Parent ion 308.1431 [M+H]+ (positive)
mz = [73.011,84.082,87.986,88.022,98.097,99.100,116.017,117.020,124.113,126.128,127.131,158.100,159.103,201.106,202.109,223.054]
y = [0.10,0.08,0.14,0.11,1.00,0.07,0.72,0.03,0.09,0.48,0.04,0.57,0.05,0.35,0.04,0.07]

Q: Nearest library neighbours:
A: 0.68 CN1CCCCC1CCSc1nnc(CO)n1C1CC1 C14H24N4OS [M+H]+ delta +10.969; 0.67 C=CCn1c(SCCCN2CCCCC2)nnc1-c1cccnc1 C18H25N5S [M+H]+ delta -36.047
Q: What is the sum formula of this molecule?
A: C15H21N3O2S
Q: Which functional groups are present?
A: tertiary amine; thioether; piperidine; furan
Q: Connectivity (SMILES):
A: C1CCCN(CCCSc2nnc(-c3ccoc3C)o2)C1
Q: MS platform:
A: Bruker timsTOF Pro 2
Q: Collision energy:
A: 40 eV
Q: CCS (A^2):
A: 172.1
